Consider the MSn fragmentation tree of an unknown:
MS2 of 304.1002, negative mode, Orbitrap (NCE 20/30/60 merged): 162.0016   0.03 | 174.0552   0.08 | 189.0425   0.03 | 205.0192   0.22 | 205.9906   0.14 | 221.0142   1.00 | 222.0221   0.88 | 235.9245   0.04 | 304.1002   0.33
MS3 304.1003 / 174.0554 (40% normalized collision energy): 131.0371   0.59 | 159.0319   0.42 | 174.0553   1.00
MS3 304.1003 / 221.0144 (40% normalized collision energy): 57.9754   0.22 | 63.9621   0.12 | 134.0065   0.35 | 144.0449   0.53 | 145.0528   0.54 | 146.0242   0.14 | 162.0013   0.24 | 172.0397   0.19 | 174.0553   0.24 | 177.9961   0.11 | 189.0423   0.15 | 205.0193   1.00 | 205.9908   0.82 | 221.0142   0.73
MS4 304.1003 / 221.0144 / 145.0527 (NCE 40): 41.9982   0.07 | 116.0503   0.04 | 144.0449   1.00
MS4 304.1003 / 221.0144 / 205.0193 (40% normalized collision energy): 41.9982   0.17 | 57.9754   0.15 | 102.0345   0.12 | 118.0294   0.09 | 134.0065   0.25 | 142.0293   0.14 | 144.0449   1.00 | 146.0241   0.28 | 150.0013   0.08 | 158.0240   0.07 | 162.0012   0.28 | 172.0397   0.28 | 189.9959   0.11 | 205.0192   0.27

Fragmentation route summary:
C16H18NO3S-, minus C6H10OS gives C10H8NO2-
C16H18NO3S-, minus C6H11 gives C10H7NO3S-, minus CO2S gives C9H7NO-
C16H18NO3S-, minus C6H11 gives C10H7NO3S-, minus O gives C10H7NO2S-
adduct: [M-H]-
formula: C16H19NO3S
name: 3-(cyclohexylsulfinyl)-4-hydroxy-1-methyl-2(1H)-quinolinone
smiles: Cn1c(=O)c([S+]([O-])C2CCCCC2)c(O)c2ccccc21
